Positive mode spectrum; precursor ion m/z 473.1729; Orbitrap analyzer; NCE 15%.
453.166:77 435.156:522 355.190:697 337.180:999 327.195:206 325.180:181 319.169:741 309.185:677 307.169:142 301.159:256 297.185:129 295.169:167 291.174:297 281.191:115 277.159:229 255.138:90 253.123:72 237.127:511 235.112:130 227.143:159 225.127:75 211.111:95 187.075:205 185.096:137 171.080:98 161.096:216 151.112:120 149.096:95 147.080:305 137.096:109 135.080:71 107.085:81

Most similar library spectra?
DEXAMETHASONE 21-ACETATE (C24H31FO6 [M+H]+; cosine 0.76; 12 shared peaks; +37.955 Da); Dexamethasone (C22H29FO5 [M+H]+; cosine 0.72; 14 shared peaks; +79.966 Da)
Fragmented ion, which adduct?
[M+H]+
Give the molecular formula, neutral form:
C22H30FO8P
Precursor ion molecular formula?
C22H31FO8P+
What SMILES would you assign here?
CC1CC2C3CCC4=CC(=O)C=CC4(C)C3(F)C(O)CC2(C)C1(O)C(=O)COP(=O)(O)O
